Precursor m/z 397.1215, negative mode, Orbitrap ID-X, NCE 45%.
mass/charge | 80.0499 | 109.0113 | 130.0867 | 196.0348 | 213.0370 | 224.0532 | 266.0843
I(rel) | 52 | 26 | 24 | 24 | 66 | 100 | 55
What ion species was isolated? [M-H]-. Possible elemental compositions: C11H23ClF4N6OS (+2.3 ppm), C11H26ClF2N4O5P (-2.4 ppm), C21H22N2O4S (-3.1 ppm), C18H23ClF4O3 (+4.0 ppm), C13H23FN4O7S (+4.1 ppm); 83 CHNOPSFCl formulas within 5 ppm. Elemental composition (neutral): C21H22N2O4S. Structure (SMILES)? O=C(C(c1ccccc1)n1sc2ccccc2c1=O)N1CC(CO)C(CO)C1.
